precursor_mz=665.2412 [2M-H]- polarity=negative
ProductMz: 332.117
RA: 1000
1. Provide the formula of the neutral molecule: C17H20ClN3O2
2. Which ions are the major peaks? 332.117 C17H19ClN3O2-
3. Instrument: Bruker timsTOF Pro 2
4. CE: 40 eV
5. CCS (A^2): 255.7
